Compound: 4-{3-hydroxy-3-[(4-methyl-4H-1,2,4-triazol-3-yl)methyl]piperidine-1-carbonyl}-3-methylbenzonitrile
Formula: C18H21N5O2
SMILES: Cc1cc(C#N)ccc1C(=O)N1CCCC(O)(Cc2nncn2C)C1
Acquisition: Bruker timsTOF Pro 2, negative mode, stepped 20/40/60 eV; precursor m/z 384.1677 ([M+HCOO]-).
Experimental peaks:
high, >30% at m/z 241.098.
mid, 5-30% at m/z 116.051 / 338.162 / 384.168.
low, <5% at m/z 223.087.
CCS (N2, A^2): 186.9
